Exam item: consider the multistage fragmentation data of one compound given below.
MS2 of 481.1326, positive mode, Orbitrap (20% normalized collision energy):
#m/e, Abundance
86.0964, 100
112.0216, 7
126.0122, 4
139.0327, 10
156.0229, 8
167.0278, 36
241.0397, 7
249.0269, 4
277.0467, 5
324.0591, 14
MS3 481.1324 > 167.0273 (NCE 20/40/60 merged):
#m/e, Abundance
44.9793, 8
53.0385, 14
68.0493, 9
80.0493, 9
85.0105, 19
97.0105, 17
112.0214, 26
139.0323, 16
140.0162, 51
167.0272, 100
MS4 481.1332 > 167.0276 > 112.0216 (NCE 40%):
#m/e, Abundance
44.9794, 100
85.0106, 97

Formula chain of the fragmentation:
C19H25N6O5S2+ -(C12H18N4O4S)-> C7H7N2OS+ -(C2HNO)-> C5H6NS+
What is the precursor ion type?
[M]+
Determine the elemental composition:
C19H25N6O5S2+
Predicted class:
Organoheterocyclic compounds > Lactams > Beta lactams
Give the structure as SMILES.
CON=C(C(=O)NC1C(=O)N2C(C(=O)O)=C(C[N+]3(C)CCCC3)CSC12)c1csc(N)n1
Substance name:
cefepime
